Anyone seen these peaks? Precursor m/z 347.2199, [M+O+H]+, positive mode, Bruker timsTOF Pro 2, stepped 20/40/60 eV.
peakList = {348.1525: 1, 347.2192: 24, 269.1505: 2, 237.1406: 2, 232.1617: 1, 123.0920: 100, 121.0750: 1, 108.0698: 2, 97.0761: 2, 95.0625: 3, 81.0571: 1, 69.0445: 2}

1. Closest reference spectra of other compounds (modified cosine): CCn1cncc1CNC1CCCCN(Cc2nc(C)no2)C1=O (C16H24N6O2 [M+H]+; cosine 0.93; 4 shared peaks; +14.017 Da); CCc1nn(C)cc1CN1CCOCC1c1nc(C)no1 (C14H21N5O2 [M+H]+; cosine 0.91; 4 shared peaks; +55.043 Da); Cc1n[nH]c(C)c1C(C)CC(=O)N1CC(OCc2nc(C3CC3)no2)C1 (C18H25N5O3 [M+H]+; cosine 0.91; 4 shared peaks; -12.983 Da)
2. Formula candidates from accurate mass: C14H27FN6O2 (-0.7 ppm), C15H31N4O2P (-2.3 ppm), C17H26N6O (+2.7 ppm), C21H30O3 (-5.4 ppm), C22H28F2 (+5.5 ppm); 17 CHNOPSFCl formulas within 10 ppm
3. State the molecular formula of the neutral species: C17H26N6O
4. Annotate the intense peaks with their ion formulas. 123.0920 C7H11N2+
5. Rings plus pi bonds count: 8
6. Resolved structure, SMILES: CCc1nn(C)cc1CN1CC(OC)CC1c1nnc2n1CCC2
